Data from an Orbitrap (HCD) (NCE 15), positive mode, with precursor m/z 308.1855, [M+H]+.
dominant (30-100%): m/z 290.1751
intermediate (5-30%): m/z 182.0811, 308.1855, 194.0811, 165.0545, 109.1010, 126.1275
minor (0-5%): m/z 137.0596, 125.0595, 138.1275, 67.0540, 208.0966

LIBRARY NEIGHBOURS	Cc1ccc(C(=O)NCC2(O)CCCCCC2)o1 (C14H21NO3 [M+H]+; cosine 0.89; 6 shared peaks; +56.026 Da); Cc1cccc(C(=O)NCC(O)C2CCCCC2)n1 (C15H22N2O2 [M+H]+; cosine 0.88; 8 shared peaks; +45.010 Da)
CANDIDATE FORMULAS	C17H25NO4 (-0.4 ppm), C10H25N7O2S (-2.7 ppm), C11H26N5O3P (+2.9 ppm), C10H22F5N5 (-4.3 ppm); 10 CHNOPSFCl formulas within 5 ppm
FORMULA	C17H25NO4
FRAGMENTS	290.1751 C17H24NO3+, 194.0811 C10H12NO3+, 182.0811 C9H12NO3+
SMILES	COc1cccc(OCC(=O)NCC(O)C2CCCCC2)c1
